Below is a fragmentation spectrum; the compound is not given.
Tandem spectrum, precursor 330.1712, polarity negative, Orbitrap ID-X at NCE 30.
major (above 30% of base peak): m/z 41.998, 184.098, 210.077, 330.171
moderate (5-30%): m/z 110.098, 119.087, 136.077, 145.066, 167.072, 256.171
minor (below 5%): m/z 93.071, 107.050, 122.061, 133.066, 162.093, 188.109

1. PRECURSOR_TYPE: [M-H]-
2. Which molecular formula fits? C19H25NO4
3. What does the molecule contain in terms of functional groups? carboxylic acid, amide, benzene ring
4. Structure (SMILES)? C(C)c1ccccc1CC(=O)NC1CCOC2(C1)CC(C(=O)O)C2
